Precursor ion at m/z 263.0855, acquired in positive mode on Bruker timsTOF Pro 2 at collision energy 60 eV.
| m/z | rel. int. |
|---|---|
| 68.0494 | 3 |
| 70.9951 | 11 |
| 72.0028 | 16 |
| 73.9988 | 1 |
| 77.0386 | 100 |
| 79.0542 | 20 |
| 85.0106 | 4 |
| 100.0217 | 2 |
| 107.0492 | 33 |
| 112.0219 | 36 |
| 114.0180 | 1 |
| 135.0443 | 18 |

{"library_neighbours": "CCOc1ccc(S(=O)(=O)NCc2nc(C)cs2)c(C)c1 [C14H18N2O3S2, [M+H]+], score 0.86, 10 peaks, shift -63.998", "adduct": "[M+H]+", "neutral_mass": "262.0776", "formula": "C13H14N2O2S", "fragments": "135.0443 C8H7O2+, 112.0219 C5H6NS+, 107.0492 C7H7O+, 79.0542 C6H7+, 77.0386 C6H5+", "name": "2-hydroxy-5-methyl-N-[(4-methyl-1,3-thiazol-2-yl)methyl]benzamide", "smiles": "Cc1csc(CNC(=O)c2cc(C)ccc2O)n1"}
